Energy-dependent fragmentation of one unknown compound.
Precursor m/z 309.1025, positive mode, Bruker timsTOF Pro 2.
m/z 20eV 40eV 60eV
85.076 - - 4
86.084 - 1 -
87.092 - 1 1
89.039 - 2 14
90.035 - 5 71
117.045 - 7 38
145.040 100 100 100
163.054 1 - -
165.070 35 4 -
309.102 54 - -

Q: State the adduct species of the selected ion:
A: [M+H]+
Q: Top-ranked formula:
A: C13H16N4O3S
Q: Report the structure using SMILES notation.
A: CS(=O)(=O)N1CCN(C(=O)c2n[nH]c3ccccc23)CC1
